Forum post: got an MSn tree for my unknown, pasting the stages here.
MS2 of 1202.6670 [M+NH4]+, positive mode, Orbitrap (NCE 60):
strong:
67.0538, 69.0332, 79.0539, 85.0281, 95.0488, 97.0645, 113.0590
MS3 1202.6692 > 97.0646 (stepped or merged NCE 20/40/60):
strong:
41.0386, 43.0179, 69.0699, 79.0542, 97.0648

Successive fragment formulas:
C60H100NO23+ -(C54H91NO22)-> C6H9O+
What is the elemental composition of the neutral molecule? C60H96O23
Which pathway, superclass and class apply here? Terpenoids > Steroids > Pregnane steroids
Structure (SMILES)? CC=C(C)C(=O)OC1CC2C(CC=C3CC(OC4CC(OC)C(OC5CC(OC)C(OC6OC(C)C(OC7CC(OC)C(OC8OC(CO)C(O)C(O)C8O)C(C)O7)C(OC)C6O)C(C)O5)C(C)O4)CCC32C)C2(O)CCC(C(C)=O)C12C
Identify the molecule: Hoodigoside G
